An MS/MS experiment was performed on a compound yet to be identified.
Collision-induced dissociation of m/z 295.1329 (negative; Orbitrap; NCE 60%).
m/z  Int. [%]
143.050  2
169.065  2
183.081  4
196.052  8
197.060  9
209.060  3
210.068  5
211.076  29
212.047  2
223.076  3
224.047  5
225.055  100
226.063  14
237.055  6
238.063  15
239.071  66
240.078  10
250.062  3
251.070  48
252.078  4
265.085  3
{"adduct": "[M-H]-", "neutral_mass": "296.1412", "formula": "C19H20O3", "smiles": "CC(C)=CCc1c(O)cc2oc3cc(C)cc(O)c3c2c1C"}
